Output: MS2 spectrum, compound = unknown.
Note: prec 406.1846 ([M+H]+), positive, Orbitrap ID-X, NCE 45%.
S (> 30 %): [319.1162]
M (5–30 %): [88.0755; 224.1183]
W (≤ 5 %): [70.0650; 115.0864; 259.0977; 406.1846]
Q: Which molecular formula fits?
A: C20H22F3N5O
Q: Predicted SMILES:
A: Cc1cc(N2CCN(CCO)CC2)n2nc(C(F)(F)F)c(-c3ccccc3)c2n1
